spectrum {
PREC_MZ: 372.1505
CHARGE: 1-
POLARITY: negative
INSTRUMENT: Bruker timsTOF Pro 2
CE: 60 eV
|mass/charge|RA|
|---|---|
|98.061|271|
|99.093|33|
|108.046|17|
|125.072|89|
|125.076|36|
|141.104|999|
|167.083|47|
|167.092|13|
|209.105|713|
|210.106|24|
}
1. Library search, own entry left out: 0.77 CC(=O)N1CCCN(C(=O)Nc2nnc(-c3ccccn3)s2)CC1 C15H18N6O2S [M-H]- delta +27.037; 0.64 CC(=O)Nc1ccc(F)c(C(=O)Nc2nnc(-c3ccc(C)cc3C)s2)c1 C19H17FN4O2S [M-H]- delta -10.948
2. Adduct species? [M-H]-
3. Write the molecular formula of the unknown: C18H23N5O2S
4. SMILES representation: CC(=O)N1CCN(C(=O)Nc2nnc(-c3cc(C)cc(C)c3)s2)C(C)C1
